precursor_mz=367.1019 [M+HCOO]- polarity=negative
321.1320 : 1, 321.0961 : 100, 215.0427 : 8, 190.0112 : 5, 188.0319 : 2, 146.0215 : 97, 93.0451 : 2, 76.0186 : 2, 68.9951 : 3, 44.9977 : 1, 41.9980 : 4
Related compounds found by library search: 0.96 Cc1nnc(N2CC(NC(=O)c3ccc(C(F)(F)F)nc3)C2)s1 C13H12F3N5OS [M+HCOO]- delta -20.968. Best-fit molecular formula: C15H13F3N4O. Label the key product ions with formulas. 321.0961 C15H12F3N4O-, 41.9980 CNO-. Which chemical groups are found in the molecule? amide; pyridine; trifluoromethyl. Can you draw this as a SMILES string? O=C(NC1CN(c2ccccn2)C1)c1ccc(C(F)(F)F)nc1. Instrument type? Orbitrap ID-X. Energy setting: NCE 15/20/60 merged.
